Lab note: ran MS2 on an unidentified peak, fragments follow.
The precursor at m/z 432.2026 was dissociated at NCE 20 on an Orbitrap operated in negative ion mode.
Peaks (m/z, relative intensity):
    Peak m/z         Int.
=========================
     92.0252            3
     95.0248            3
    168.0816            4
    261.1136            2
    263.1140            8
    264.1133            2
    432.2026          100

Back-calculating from [M-H]-, 432.2026 + 1.0073 yields a neutral mass of 433.2099 Da.
With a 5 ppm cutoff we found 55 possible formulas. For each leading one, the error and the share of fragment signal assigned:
C19H27F4N5O2 -0.5 ppm, 81%
C18H28N9O2P -1.1 ppm, 100%
C19H28ClN9O -1.5 ppm, 90%
C20H31F3N3O2P -1.7 ppm, 81%
C24H27N5O3 -3.5 ppm, 100%
Result: C24H27N5O3 (-3.5 ppm, RDBE 14). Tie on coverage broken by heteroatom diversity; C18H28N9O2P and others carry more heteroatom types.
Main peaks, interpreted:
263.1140 C12H15N4O3-, loss of C12H11N
168.0816 C12H10N-, loss of C12H16N4O3
Spectrum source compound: O=C(CCCCCCNC(=O)c1cnc(N(c2ccccc2)c2ccccc2)nc1)NO, C24H27N5O3.
